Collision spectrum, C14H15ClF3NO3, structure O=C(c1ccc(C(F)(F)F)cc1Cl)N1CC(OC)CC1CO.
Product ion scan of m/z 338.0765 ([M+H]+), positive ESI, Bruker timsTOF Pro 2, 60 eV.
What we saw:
[
m/z 206.984 I 327
m/z 178.988 I 1000 C7H3ClF3+
m/z 144.019 I 73
m/z 143.010 I 23 C7H2F3+
]
